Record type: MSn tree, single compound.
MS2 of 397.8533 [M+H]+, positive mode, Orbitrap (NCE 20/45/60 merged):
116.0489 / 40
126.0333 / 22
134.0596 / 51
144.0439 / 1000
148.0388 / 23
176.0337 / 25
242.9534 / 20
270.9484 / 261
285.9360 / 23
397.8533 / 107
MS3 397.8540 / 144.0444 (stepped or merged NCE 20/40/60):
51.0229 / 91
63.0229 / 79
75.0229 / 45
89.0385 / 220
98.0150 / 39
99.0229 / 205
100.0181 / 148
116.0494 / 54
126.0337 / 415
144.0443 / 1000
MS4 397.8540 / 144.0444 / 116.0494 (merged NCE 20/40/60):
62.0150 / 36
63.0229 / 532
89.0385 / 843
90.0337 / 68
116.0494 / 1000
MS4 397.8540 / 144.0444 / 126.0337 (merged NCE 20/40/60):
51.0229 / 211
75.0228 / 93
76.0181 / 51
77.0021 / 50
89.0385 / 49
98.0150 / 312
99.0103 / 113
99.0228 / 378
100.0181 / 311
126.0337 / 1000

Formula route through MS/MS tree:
C9H6I2NO+, minus I2 gives C9H6NO+, minus CO gives C8H6N+
C9H6I2NO+, minus I2 gives C9H6NO+, minus H2O gives C9H4N+
1. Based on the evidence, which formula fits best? C9H5I2NO
2. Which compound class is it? Organoheterocyclic compounds > Quinolines and derivatives > Haloquinolines
3. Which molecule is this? iodoquinol
4. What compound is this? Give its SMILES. Oc1c(I)cc(I)c2cccnc12
